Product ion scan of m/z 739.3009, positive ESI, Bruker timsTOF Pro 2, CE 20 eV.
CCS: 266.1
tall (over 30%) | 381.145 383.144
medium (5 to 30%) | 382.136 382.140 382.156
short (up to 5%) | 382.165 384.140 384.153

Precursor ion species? [2M+Na]+
Provide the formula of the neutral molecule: C19H23ClN4O
Note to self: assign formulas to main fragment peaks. 381.145 C19H23ClN4NaO+
